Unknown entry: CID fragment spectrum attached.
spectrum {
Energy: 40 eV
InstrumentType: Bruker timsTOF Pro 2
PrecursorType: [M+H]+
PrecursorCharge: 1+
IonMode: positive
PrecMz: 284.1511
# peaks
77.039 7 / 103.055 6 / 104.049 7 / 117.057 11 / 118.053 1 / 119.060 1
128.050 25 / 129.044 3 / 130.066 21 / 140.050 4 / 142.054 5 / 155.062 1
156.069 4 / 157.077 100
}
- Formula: C15H17N5O
- Translate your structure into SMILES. CCCc1nnc(NCc2cnn(-c3ccccc3)c2)o1
- Which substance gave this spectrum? N-[(1-phenyl-1H-pyrazol-4-yl)methyl]-5-propyl-1,3,4-oxadiazol-2-amine
